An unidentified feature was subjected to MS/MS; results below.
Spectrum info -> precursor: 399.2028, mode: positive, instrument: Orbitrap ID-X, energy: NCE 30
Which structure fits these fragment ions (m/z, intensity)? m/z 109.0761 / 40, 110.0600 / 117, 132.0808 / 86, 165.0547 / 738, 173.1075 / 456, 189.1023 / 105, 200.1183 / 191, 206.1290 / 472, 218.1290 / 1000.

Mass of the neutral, [M+H]+ basis: 399.2028 - 1.0073 = 398.1955 Da
The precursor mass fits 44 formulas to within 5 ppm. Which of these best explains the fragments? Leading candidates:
C21H26N4O4 +0.3 ppm, 100%
C18H27FN4O5 -2.6 ppm, 100%
C15H27N8O3P +2.9 ppm, 100%
C14H23FN10O3 +4.2 ppm, 100%
Coverage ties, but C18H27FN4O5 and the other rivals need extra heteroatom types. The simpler C21H26N4O4 is right (+0.3 ppm; RDBE 11).
With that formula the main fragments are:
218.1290 C12H16N3O+, loss of C9H11NO3
206.1290 C11H16N3O+, loss of C10H11NO3
200.1183 C12H14N3+, loss of C9H13NO4
173.1075 C11H13N2+, loss of C10H14N2O4
165.0547 C9H9O3+, loss of C12H18N4O
The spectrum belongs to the C21H26N4O4 compound COc1cccc(OC)c1C(=O)NCc1cccnc1N1CCC(C(N)=O)CC1.
